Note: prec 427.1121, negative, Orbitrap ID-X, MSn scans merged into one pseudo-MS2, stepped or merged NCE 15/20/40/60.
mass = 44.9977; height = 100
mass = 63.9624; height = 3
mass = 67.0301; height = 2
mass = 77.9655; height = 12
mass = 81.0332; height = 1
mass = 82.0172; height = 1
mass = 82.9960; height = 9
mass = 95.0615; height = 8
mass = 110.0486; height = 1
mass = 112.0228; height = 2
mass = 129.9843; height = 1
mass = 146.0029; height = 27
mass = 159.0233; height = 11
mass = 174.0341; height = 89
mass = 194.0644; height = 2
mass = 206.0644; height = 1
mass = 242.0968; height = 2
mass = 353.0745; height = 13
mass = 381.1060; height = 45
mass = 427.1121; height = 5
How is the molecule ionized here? [M+HCOO]-. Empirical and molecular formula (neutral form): C16H22N4O3S2. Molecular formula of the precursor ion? C17H23N4O5S2-. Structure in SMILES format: CCn1cnc(S(=O)(=O)N2CCC(C(=O)NCc3cccs3)CC2)c1. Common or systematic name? 1-[(1-ETHYL-1H-IMIDAZOL-4-YL)SULFONYL]-N-[(THIOPHEN-2-YL)METHYL]PIPERIDINE-4-CARBOXAMIDE.
